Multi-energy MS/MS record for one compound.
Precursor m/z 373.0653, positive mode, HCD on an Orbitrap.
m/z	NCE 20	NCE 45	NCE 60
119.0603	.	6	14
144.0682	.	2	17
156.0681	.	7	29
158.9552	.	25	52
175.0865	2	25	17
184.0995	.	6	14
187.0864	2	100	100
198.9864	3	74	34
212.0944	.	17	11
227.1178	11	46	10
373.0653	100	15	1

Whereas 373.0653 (C17H18BrN4O+) is the most intense fragment under gentle conditions, 187.0864 (C11H11N2O+) prevails under harsh ones.
1. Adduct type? [M+H]+
2. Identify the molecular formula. C17H17BrN4O
3. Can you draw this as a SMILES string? c1(OC)ccc2nccc(N3CC(Cn4cc(Br)cn4)C3)c2c1
